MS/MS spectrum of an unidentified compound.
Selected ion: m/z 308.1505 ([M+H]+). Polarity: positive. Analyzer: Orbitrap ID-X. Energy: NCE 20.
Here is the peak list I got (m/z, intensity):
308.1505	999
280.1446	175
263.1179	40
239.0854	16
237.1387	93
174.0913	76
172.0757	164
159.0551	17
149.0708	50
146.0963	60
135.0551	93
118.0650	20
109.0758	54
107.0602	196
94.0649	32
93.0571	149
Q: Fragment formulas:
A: 135.0551 C7H7N2O+, 107.0602 C6H7N2+, 93.0571 C6H7N+
Q: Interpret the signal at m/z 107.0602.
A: C6H7N2+
Q: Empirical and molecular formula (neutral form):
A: C17H17N5O
Q: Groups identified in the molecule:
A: amide; benzene ring; pyridine
Q: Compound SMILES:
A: CCc1ccc(-n2cc(C(=O)NCc3ccncc3)nn2)cc1
